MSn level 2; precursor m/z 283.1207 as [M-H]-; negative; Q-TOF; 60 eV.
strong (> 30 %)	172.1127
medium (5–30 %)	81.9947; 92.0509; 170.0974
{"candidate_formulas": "C7H18ClFN8O (+1.3 ppm), C12H17FN4O3 (-1.7 ppm), C15H16N4O2 (+2.3 ppm), C10H17ClN8 (+5.3 ppm), C12H26ClO3P (-10.0 ppm); 25 CHNOPSFCl formulas within 10 ppm", "formula": "C15H16N4O2", "smiles": "O=C(c1nc(=O)[nH][nH]1)N1CC2(CCCC2)c2ccccc21"}
